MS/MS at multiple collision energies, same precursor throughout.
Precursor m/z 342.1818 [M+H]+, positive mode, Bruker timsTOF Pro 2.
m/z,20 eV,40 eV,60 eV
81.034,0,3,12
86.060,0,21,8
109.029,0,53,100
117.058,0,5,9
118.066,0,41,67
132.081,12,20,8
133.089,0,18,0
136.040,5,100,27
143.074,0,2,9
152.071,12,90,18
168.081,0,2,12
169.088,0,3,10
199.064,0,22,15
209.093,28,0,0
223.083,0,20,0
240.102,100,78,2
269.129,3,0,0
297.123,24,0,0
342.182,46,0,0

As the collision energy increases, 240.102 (C15H14NO2+) gives way to 109.029 (C6H5O2+) as the dominant ion.
Fragment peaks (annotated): 297.123 C17H17N2O3+, 240.102 C15H14NO2+, 209.093 C10H13N2O3+, 199.064 C12H9NO2+, 168.081 C12H10N+, 152.071 C8H10NO2+, 136.040 C7H6NO2+, 133.089 C9H11N+
Formula: C19H23N3O3
Annotation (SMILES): CCNC(=O)CNC(=O)c1ccoc1CN1c2ccccc2CC1C
